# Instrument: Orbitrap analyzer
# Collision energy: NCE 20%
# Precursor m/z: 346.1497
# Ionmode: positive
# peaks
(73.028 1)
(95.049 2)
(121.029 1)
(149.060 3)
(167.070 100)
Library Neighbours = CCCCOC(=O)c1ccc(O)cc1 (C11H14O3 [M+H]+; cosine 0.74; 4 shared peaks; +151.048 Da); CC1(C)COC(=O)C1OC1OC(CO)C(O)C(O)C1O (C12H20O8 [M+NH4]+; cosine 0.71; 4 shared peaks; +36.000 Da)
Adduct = [M+NH4]+
Candidate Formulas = C15H20O8 (+0.2 ppm), C10H17N8O3P (-0.8 ppm), C13H20ClF3N2O2 (-2.0 ppm), C8H17F5N4O4 (-3.4 ppm), C12H12N10O2 (+4.3 ppm); 31 CHNOPSFCl formulas within 5 ppm
Formula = C15H20O8
Groups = ketone, phenol, alcohol, glycoside, benzene ring
Name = 1-(4-hydroxyphenyl)-3-[(2R,3R,4S,5S,6R)-3,4,5-trihydroxy-6-(hydroxymethyl)oxan-2-yl]oxypropan-1-one
Smiles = O=C(CCOC1OC(CO)C(O)C(O)C1O)c1ccc(O)cc1
Main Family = Pinaceae
